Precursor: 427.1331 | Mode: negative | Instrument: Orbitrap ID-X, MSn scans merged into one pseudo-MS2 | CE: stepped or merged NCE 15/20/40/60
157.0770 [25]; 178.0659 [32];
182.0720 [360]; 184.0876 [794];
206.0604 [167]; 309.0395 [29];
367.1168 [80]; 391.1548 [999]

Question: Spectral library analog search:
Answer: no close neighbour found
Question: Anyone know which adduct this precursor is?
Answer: [M+Cl]-
Question: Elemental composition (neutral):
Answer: C25H20N4O
Question: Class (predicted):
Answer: Fluorenes
Question: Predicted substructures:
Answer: urea; benzene ring; pyrimidine
Question: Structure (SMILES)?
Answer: c1ccc2c(c1)C(NC(=O)Nc1cnc(C)nc1-c1ccccc1)c1ccccc1-2
Question: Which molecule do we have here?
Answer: TrkA-IN-1
